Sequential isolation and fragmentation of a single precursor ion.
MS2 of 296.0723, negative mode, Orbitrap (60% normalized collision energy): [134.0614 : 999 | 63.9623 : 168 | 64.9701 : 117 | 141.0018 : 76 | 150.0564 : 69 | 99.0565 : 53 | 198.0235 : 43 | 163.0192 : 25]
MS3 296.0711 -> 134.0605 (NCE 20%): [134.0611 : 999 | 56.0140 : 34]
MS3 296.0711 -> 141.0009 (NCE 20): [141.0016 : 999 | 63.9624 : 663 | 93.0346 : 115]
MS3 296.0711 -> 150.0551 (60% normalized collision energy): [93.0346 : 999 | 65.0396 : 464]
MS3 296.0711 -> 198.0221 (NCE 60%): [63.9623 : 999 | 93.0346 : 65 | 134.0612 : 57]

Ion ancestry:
C12H14N3O4S- -(C4H6N2O3S)-> C8H8NO-
C12H14N3O4S- -(C6H9N3O2)-> C6H5O2S-
C12H14N3O4S- -(C4H6N2O)-> C8H8NO3S-
Question: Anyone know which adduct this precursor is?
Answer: [M-H]-
Question: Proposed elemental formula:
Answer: C12H15N3O4S
Question: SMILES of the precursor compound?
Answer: CNC(=O)c1cccc(S(=O)(=O)N2CCNC(=O)C2)c1
